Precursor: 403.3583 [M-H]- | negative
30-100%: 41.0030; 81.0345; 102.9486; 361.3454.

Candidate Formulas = C27H48O2 (+0.4 ppm), C20H48N6S (-1.3 ppm), C24H49FO3 (-2.5 ppm), C22H49ClN4 (+2.5 ppm), C20H45FN6O (+4.2 ppm)
Formula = C27H48O2
Precursor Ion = C27H47O2-
Class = Benzenediols
Np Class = Polyketides > Aromatic polyketides > Catechols with side chains
Smiles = Oc1cc(O)cc(CCCCCCCCCCCCCCCCCCCCC)c1
Name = 5-henicosylbenzene-1,3-diol
Instrument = Orbitrap ID-X
Collision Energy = NCE 60%
